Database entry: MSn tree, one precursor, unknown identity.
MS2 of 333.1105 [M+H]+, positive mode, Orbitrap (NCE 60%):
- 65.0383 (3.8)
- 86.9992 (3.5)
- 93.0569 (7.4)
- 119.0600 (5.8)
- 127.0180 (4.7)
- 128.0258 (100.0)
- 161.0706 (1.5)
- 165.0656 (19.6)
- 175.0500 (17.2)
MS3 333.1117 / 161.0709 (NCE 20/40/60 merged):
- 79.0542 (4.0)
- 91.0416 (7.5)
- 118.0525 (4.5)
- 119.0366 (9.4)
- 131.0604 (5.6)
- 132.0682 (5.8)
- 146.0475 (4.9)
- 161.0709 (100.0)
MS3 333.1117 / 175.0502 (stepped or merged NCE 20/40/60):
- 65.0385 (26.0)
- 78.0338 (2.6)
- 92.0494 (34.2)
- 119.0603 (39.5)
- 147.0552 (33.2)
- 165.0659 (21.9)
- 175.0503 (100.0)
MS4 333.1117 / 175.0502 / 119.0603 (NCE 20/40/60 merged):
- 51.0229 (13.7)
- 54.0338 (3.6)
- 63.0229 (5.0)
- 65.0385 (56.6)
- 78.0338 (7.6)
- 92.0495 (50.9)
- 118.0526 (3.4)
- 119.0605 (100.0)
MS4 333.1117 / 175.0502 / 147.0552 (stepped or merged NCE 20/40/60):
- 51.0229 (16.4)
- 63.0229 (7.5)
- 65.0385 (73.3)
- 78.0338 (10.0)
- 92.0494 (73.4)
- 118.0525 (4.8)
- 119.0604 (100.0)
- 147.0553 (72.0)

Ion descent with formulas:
C16H18ClN4O2+, minus C7H11ClN2 gives C9H7N2O2+, minus C2O2 gives C7H7N2+
C16H18ClN4O2+, minus C7H11ClN2 gives C9H7N2O2+, minus CO gives C8H7N2O+
FORMULA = C16H17ClN4O2
SMILES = CN(Cc1cc(Cl)cn1C)C(=O)c1ccc2[nH]c(=O)n(C)c2c1
NAME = N-[(4-chloro-1-methyl-1H-pyrrol-2-yl)methyl]-N,3-dimethyl-2-oxo-2,3-dihydro-1H-1,3-benzodiazole-5-carboxamide
